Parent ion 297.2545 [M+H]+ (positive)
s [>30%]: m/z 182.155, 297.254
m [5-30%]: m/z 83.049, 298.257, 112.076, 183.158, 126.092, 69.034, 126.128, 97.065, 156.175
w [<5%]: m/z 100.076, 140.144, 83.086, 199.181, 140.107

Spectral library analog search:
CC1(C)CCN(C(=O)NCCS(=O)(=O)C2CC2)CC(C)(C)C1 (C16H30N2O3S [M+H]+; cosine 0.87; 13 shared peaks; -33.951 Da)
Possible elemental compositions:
C17H32N2O2 (+2.9 ppm), C10H29FN8O (+8.1 ppm), C12H30F2N6 (-9.4 ppm)
Suggest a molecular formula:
C17H32N2O2
Note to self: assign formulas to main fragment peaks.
182.155 C11H20NO+; 156.175 C10H22N+; 126.128 C8H16N+; 126.092 C7H12NO+; 112.076 C6H10NO+; 97.065 C6H9O+; 83.049 C5H7O+; 69.034 C4H5O+
Report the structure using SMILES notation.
CC1COCCC1NC(=O)N1CCC(C)(C)CC(C)(C)C1
Q: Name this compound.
3,3,5,5-tetramethyl-N-(3-methyloxan-4-yl)azepane-1-carboxamide
Instrument:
Bruker timsTOF Pro 2
Which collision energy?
stepped 20/40/60 eV
CCS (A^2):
174.1
